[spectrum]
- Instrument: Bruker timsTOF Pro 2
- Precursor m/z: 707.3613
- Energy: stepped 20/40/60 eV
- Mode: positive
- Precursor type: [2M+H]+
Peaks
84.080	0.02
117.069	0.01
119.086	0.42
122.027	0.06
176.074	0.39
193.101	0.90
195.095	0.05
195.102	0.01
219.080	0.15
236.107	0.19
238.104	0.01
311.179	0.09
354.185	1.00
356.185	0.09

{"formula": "C17H27N3O3S", "smiles": "CCS(=O)(=O)N1CCC(NC(=O)NC(C)c2ccccc2C)CC1", "name": "3-[1-(ethanesulfonyl)piperidin-4-yl]-1-[1-(2-methylphenyl)ethyl]urea"}
